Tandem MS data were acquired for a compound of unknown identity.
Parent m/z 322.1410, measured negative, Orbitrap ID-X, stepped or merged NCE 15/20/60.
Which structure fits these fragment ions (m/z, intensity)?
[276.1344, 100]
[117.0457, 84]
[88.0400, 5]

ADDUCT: [M+HCOO]-
FORMULA: C14H19N3O3
SMILES: c1ccc2ncn(CC(C)(CO)NC(=O)C(C)O)c2c1
